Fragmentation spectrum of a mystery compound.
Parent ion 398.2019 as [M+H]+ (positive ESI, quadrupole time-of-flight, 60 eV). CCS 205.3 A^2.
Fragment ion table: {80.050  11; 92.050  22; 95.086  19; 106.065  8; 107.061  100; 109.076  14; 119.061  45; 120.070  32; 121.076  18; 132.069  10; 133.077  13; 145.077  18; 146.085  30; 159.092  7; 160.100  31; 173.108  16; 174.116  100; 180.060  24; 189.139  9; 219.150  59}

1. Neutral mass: 397.1936
2. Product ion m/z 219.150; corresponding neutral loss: C8H9N3S
3. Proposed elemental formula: C21H27N5OS
4. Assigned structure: CCc1cc2c(NCc3ccc(N4CCCCC4CCO)nc3)ncnc2s1
